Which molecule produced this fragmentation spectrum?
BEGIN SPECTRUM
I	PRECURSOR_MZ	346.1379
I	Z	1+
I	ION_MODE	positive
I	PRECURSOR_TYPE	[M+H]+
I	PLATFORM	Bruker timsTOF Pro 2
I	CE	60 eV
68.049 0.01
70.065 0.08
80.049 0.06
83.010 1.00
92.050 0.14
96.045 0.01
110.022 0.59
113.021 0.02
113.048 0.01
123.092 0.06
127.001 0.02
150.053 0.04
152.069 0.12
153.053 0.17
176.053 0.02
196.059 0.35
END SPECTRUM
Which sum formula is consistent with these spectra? C15H18F3N3O3. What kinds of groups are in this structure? amide; carbamate; pyridine; pyrrolidine; trifluoromethyl. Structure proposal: CN(Cc1ccccn1)C(=O)C1CCCN1C(=O)OCC(F)(F)F. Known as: 2,2,2-trifluoroethyl 2-{methyl[(pyridin-2-yl)methyl]carbamoyl}pyrrolidine-1-carboxylate.
